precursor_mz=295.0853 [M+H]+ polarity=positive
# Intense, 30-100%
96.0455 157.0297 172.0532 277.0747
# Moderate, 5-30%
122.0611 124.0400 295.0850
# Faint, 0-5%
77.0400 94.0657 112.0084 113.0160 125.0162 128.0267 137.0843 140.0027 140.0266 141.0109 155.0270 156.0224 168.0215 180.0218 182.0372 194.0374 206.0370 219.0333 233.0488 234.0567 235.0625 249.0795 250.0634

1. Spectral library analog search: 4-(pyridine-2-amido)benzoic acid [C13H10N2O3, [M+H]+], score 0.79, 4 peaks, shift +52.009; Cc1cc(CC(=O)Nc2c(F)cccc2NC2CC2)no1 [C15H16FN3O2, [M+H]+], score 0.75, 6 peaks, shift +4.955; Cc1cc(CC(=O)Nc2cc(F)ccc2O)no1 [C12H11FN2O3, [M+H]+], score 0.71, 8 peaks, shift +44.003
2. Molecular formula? C14H15ClN2O3
3. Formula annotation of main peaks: 277.0747 C14H14ClN2O2+; 194.0374 C10H9ClNO+; 172.0532 C8H11ClNO+; 157.0297 C10H5O2+; 156.0224 C7H7ClNO+; 124.0400 C6H6NO2+; 122.0611 C7H8NO+; 96.0455 C5H6NO+
4. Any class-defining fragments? 77.0400 = phenyl
5. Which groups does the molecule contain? amide, methoxy, benzene ring, aryl chloride
6. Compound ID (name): N-(4-chloro-2-methoxy-5-methylphenyl)-2-(5-methyl-1,2-oxazol-3-yl)acetamide
7. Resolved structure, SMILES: COc1cc(Cl)c(C)cc1NC(=O)Cc1cc(C)on1
8. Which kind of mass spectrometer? Bruker timsTOF Pro 2
9. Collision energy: 20/40/60 eV combined
10. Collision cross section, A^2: 167.7
